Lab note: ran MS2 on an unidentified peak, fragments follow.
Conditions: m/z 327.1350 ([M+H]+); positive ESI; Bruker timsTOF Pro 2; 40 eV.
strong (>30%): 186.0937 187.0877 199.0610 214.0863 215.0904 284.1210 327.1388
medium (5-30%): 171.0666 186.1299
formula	C18H18N2O4
name	1-[5-(4-methoxyphenyl)pyridine-3-carbonyl]pyrrolidine-3-carboxylic acid
smiles	COc1ccc(-c2cncc(C(=O)N3CCC(C(=O)O)C3)c2)cc1
